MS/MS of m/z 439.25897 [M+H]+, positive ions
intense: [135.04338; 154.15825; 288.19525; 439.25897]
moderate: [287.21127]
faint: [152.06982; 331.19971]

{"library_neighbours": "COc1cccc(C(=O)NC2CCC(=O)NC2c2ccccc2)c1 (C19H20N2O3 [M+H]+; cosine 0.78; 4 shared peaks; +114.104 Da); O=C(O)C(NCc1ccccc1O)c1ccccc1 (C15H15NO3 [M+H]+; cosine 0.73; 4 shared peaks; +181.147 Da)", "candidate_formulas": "C26H34N2O4 (-0.4 ppm), C23H38ClF3O2 (+1.0 ppm), C19H34N8O2S (-1.9 ppm), C20H43N2O2PS2 (+3.0 ppm), C19H31F5N6 (-3.1 ppm); 42 CHNOPSFCl formulas within 5 ppm", "formula": "C26H34N2O4", "fragments": "288.19525 C18H26NO2+; 287.21127 C18H27N2O+; 154.15825 C10H20N+; 152.06982 C8H10NO2+; 135.04338 C8H7O2+", "rdbe": "11", "smiles": "COc1ccc(C(=O)NCC2(C)CC(NC(=O)c3ccc(OC)cc3)CC(C)(C)C2)cc1", "instrument": "Orbitrap ID-X", "collision_energy": "NCE 20"}
